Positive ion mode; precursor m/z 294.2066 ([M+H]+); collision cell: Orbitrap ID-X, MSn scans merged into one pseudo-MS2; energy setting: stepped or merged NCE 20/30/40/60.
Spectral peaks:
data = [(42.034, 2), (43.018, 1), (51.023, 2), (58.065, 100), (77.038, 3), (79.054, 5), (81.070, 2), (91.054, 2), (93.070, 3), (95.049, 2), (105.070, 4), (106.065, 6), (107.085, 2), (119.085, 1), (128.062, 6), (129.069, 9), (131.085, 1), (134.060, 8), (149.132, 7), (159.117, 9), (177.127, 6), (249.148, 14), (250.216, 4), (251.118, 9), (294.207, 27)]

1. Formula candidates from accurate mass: C17H27NO3 (+0.8 ppm), C15H29F2NS (+1.5 ppm), C12H28ClN5O (+3.7 ppm); 6 CHNOPSFCl formulas within 5 ppm
2. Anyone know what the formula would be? C17H27NO3
3. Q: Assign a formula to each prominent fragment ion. 250.216 C16H28NO+, 249.148 C15H21O3+, 177.127 C12H17O+, 159.117 C12H15+, 149.132 C11H17+, 58.065 C3H8N+
4. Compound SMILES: CC1=CCCC2(C)OC2C2OC(=O)C(CN(C)C)C2CC1
5. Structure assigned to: DMAPT
